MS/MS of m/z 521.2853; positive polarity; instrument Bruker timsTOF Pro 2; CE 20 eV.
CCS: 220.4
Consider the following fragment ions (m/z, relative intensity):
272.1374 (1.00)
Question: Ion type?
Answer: [2M+Na]+
Question: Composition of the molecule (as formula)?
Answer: C13H19N3O2
Question: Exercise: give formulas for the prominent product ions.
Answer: 272.1374 C13H19N3NaO2+
